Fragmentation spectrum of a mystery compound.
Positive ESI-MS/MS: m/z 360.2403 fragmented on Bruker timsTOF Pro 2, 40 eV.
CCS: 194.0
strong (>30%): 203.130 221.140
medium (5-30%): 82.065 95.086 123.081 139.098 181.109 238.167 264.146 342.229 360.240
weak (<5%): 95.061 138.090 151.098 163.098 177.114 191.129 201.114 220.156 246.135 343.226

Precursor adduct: [M+H]+. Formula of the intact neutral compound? C19H29N5O2. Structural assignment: CN(C)c1cc(N2CC(O)CC2CNC(=O)CC2=CCCCC2)ncn1.
